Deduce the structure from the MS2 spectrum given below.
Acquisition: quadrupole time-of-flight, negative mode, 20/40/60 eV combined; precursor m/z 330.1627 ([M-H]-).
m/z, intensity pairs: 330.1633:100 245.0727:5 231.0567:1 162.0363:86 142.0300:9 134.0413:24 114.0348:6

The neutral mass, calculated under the [M-H]- assumption, is 330.1627 + 1.0073 = 331.1700 Da.
Mass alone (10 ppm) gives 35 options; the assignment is C18H22FN3O2, error +1.1 ppm, RDBE 9.
Interpretation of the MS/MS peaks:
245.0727 C13H10FN2O2-, loss of C5H11N
162.0363 C9H5FNO-, loss of C9H16N2O
142.0300 C9H4NO-, loss of C9H17FN2O
134.0413 C8H5FN-, loss of C10H16N2O2
114.0348 C8H4N-, loss of C10H17FN2O2
Parts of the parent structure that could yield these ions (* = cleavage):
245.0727 *C(C)C(*)NC(=O)c1cc(=O)[nH]c2cc(F)ccc12
162.0363 *c1cc(=O)[nH]c2cc(F)ccc12
142.0300 *c1ccc2c(*)cc(=O)[nH]c2c1
The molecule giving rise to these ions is CC1CN(C(C)C)CC1NC(=O)c1cc(=O)[nH]c2cc(F)ccc12 (C18H22FN3O2).
